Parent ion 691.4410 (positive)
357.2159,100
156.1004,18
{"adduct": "[2M+Na]+", "formula": "C19H30N2O3", "fragments": "357.2159 C19H30N2NaO3+, 156.1004 C6H15NNaO2+", "rdbe": "6", "smiles": "CC(O)CN(C(=O)NC1CCc2ccc(C(C)C)cc21)C(C)CO", "name": "3-(1-hydroxypropan-2-yl)-3-(2-hydroxypropyl)-1-[6-(propan-2-yl)-2,3-dihydro-1H-inden-1-yl]urea", "instrument": "Bruker timsTOF Pro 2", "collision_energy": "stepped 20/40/60 eV", "ccs": "260.9"}
